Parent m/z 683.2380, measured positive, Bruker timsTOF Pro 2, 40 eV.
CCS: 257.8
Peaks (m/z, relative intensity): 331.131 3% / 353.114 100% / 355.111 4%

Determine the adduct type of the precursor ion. [2M+Na]+. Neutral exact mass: 330.1247. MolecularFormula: C17H19ClN4O.
